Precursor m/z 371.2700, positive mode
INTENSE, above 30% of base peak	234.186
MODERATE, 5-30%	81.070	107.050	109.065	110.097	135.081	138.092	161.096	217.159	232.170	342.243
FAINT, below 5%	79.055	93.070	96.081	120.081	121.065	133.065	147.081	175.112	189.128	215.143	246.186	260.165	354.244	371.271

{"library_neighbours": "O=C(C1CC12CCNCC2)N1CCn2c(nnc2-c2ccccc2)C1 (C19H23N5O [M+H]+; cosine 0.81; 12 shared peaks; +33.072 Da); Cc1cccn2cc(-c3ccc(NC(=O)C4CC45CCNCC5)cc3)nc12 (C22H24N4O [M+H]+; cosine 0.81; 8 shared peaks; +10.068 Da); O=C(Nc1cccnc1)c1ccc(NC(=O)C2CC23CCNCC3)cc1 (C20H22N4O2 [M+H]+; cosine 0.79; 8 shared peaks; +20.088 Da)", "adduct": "[M+H]+", "formula": "C23H34N2O2", "smiles": "CCOc1ccc(CCC2CCN(C(=O)C3CC34CCNCC4)CC2)cc1", "instrument": "Bruker timsTOF Pro 2", "collision_energy": "40 eV", "ccs": "202.4"}
